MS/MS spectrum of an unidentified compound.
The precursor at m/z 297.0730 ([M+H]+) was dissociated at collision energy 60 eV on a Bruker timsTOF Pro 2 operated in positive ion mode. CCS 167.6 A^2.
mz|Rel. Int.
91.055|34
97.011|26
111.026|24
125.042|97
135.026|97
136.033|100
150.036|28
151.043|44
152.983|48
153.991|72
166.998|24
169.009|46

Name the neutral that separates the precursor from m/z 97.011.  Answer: C8H12N2O2S. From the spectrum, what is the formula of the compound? C13H16N2O2S2. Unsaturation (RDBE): 7. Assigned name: 3-methoxy-N-[5-methyl-4-(5-methylthiophen-2-yl)-1,3-thiazol-2-yl]propanamide. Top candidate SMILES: COCCC(=O)Nc1nc(-c2ccc(C)s2)c(C)s1.
